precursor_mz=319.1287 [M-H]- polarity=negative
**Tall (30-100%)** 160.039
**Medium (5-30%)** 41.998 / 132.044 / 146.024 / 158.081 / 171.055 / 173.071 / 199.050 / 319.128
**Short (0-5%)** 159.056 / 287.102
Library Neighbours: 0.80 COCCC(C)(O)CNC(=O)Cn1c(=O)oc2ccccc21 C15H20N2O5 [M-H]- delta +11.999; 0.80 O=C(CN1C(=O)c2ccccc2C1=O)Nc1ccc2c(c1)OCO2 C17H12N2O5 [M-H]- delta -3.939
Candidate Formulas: C14H22F2N2O2S (-3.2 ppm), C16H20N2O5 (-3.9 ppm), C12H16F4N6 (-4.0 ppm), C11H24Cl2F2N4 (+4.3 ppm), C15H26FO2PS (-4.8 ppm); 22 CHNOPSFCl formulas within 5 ppm
Formula: C16H20N2O5
Rdbe: 8
Smiles: COCCC(C)(O)CNC(=O)CN1C(=O)c2ccccc2C1=O
Instrument: Orbitrap ID-X
Collision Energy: merged NCE 20/30/60
